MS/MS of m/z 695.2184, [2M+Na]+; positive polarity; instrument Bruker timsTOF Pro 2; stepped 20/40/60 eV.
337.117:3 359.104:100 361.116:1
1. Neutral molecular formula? C16H20N2O4S
